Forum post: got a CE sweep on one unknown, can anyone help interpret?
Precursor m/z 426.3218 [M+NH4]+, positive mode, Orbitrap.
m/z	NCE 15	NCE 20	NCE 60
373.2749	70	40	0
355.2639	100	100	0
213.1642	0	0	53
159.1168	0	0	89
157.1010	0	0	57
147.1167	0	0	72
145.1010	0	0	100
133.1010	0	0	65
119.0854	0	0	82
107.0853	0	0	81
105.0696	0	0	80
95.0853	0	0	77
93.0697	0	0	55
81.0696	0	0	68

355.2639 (C24H35O2+) rules the low-energy spectrum, and 145.1010 (C11H13+) rules the high-energy one.
Question: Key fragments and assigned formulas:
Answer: 373.2749 C24H37O3+, 355.2639 C24H35O2+, 213.1642 C16H21+, 159.1168 C12H15+, 157.1010 C12H13+, 147.1167 C11H15+, 145.1010 C11H13+, 133.1010 C10H13+
Question: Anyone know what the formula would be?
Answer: C24H40O5
Question: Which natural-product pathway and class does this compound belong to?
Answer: Terpenoids / Steroids
Question: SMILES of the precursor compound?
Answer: CC(CCC(=O)O)C1CCC2C3C(O)CC4CC(O)CCC4(C)C3CC(O)C12C
